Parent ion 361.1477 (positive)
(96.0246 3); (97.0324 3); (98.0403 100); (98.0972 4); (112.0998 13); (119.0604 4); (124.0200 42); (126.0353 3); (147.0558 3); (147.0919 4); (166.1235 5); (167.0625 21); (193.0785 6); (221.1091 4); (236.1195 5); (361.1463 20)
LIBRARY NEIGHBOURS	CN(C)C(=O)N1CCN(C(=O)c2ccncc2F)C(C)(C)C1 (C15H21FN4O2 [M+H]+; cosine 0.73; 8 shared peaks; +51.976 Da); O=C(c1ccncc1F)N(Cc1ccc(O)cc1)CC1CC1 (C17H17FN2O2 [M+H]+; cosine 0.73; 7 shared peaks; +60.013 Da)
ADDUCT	[M+H]+
FORMULA	C18H18F2N4O2
FRAGMENTS	236.1195 C12H15FN3O+; 112.0998 C6H12N2+; 98.0403 C5H5FN+
GROUPS	amide; pyridine; piperazine; aryl fluoride
SMILES	CC1C(C)N(C(=O)c2ccncc2F)CCN1C(=O)c1ccncc1F
INSTRUMENT	Bruker timsTOF Pro 2
COLLISION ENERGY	40 eV
CCS	184.0
